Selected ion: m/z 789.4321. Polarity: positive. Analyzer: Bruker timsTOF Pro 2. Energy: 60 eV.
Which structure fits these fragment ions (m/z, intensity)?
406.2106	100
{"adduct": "[2M+Na]+", "neutral_mass": "383.2209", "formula": "C22H29N3O3", "fragments": "406.2106 C22H29N3NaO3+"}
